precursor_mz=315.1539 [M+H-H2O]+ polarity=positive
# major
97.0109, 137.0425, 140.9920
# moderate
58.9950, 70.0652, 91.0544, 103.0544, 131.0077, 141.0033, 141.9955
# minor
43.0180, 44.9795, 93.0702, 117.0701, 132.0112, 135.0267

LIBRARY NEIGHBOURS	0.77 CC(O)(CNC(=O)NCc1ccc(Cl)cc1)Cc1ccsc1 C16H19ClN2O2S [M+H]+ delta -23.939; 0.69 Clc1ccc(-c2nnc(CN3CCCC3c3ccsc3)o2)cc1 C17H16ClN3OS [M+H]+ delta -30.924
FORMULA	C18H24N2O2S
PRECURSOR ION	C18H23N2OS+
FRAGMENTS	137.0425 C8H9S+; 103.0544 C8H7+; 97.0109 C5H5S+; 91.0544 C7H7+; 70.0652 C4H8N+
DIAGNOSTIC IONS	91.0544 = benzyl/tropylium
GROUPS	alcohol; urea; benzene ring; thiophene
SMILES	CC(O)(CNC(=O)NCCCc1ccccc1)Cc1ccsc1
NAME	3-{2-hydroxy-2-[(thiophen-3-yl)methyl]propyl}-1-(3-phenylpropyl)urea
INSTRUMENT	Orbitrap ID-X
COLLISION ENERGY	60% (normalized)
